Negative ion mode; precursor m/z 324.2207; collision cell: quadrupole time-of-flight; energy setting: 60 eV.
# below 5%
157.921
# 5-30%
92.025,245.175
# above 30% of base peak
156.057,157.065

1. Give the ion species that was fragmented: [M-H]-
2. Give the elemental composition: C19H27N5
3. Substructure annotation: secondary amine, tertiary amine, pyridine, pyrrolidine, imidazole
4. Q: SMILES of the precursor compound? c1cncc(C(NC2CCN(CC3CCCC3)C2)c2ncc[nH]2)c1
